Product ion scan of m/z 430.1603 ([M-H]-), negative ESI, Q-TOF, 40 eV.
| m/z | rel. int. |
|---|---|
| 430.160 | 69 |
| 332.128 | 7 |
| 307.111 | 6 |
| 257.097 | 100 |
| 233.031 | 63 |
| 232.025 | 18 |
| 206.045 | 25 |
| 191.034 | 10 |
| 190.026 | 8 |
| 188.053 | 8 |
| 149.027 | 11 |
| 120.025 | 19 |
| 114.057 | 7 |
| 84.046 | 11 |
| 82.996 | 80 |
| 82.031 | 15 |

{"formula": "C22H26FN3O3S", "smiles": "O=C(CN1CCN(C(=O)C2CCCO2)CC1)NC(c1ccc(F)cc1)c1cccs1", "name": "N-[(4-fluorophenyl)(thiophen-2-yl)methyl]-2-[4-(oxolane-2-carbonyl)piperazin-1-yl]acetamide"}
